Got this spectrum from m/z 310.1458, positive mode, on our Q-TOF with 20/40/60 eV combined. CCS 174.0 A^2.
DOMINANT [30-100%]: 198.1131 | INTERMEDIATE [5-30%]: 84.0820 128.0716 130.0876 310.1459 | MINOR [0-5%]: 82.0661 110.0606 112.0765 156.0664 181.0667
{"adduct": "[M+H]+", "formula": "C16H20FNO4", "groups": "carboxylic acid; amide; benzene ring; pyrrolidine; aryl fluoride", "name": "1-[4-(3-fluorophenoxy)butanoyl]-3-methylpyrrolidine-3-carboxylic acid", "smiles": "CC1(C(=O)O)CCN(C(=O)CCCOc2cccc(F)c2)C1"}
